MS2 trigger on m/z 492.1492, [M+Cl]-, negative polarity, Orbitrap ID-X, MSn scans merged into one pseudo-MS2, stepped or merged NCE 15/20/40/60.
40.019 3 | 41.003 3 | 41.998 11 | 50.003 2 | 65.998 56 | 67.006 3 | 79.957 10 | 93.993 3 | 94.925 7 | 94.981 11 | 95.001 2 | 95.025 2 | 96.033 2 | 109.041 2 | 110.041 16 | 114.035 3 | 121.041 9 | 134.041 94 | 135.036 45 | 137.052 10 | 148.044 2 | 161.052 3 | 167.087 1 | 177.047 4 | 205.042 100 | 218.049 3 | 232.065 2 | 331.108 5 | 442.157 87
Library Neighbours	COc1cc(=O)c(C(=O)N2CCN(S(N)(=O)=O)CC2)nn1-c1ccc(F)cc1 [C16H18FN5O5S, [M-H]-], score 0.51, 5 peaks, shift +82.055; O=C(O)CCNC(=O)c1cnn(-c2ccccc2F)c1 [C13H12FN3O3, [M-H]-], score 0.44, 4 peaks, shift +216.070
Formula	C27H24FN3O3
Fragments	442.157 C26H21FN3O3-, 331.108 C20H15N2O3-, 205.042 C10H6FN2O2-, 177.047 C9H6FN2O-, 41.998 CNO-
Diagnostic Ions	41.998 = cyanate
Rdbe	17
Smiles	COc1cc(=O)n(-c2ccc(F)cc2)nc1C(=O)NCCC(c1ccccc1)c1ccccc1
